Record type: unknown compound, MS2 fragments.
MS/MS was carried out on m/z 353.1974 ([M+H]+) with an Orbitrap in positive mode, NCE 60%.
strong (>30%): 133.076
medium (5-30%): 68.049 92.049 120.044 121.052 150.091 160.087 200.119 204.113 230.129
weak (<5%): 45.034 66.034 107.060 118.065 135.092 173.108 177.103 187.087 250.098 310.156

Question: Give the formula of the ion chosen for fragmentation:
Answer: C20H25N4O2+
Question: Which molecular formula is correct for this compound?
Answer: C20H24N4O2
Question: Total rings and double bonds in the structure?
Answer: 11
Question: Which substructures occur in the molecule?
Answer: amide, methoxy, aniline nitrogen, benzene ring, piperazine, pyrimidine
Question: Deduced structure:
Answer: COc1ccccc1N1CCN(C(=O)c2cc(C)nc(C3CC3)n2)CC1
